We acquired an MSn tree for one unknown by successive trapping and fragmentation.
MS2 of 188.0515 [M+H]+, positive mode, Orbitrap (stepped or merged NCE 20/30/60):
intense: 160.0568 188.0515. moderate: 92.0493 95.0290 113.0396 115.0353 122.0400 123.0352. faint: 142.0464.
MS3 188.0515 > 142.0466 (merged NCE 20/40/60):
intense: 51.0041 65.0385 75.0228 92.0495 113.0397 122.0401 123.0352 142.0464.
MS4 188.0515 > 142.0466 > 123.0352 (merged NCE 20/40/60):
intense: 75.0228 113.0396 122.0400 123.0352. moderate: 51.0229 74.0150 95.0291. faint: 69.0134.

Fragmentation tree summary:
C8H8F2NO2+ -(CH2O2)-> C7H6F2N+
Molecular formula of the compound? C8H7F2NO2. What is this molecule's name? 5-(Difluoromethyl)-4-methylpyridine-2-carboxylic acid. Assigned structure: c1(C(=O)O)cc(C)c(C(F)F)cn1.
